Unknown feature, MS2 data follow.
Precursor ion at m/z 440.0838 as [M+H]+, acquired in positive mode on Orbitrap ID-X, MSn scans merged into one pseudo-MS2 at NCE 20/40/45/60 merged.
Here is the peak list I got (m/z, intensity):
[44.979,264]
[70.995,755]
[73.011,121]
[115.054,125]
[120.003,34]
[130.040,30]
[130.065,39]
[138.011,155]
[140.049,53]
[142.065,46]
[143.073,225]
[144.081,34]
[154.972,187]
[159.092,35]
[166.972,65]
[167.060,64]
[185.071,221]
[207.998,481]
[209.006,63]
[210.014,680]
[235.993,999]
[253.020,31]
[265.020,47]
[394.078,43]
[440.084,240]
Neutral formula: C22H18ClN3O3S. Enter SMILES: C(=O)(NC(Cc1c[nH]c2ccccc12)C(=O)O)c1sc(-c2ccccc2Cl)nc1C.
